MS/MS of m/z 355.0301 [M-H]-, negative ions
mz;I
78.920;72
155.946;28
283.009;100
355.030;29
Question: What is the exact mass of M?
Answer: 356.0372
Question: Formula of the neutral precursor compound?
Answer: C14H17BrN2O4
Question: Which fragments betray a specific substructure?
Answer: 78.920 = bromide
Question: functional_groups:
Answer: carboxylic acid; amide; pyridine; aryl bromide
Question: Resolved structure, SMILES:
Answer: O=C(O)CCN(CC1CCCO1)C(=O)c1ccncc1Br
Question: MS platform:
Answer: Bruker timsTOF Pro 2
Question: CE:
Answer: stepped 20/40/60 eV
Question: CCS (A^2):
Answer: 172.0
